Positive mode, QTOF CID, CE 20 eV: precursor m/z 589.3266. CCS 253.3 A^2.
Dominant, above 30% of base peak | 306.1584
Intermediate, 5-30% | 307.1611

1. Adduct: [2M+Na]+
2. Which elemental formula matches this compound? C17H21N3O
3. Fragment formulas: 306.1584 C17H21N3NaO+
